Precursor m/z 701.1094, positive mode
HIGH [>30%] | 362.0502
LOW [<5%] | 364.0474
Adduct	[2M+Na]+
Neutral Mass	339.0599
Formula	C15H17NO4S2
Instrument	Bruker timsTOF Pro 2
Collision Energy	20 eV
Ccs	251.5
